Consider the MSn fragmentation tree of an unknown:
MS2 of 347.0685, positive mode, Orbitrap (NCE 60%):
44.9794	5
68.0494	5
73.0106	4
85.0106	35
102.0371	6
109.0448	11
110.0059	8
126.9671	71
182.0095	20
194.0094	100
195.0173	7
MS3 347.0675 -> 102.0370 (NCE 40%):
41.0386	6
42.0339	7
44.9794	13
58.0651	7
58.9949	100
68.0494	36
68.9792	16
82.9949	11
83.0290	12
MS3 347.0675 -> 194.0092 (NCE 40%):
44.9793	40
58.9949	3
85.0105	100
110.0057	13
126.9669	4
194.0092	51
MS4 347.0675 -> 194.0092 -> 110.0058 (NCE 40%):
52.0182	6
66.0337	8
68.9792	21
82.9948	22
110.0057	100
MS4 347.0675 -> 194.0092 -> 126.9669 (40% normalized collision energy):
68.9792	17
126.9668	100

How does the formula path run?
C17H16FN2OS2+ -(C8H8FNO)-> C9H8NS2+ -(C4H4S)-> C5H4NS+
{"adduct": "[M+H]+", "formula": "C17H15FN2OS2", "smiles": "Cc1nc(-c2cccs2)sc1CNC(=O)Cc1ccccc1F"}
